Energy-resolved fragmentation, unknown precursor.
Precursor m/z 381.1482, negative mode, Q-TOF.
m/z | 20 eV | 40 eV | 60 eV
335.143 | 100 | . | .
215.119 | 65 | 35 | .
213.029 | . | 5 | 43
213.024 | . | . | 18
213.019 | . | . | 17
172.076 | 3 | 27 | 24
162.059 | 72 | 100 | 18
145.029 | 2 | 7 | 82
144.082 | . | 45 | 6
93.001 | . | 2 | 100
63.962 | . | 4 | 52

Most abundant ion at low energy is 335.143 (C17H23N2O3S-); at high energy it is 93.001 (C2H5O2S-).
ADDUCT	[M+HCOO]-
FRAGMENTS	335.143 C17H23N2O3S-, 215.119 C13H15N2O-, 172.076 C11H10NO-, 162.059 C6H12NO2S-, 144.082 C10H10N-, 93.001 C2H5O2S-, 63.962 O2S-
FORMULA	C17H24N2O3S
SMILES	C1CCc2ccc(CNC(=O)N3CCS(=O)(=O)C(C)C3C)cc21
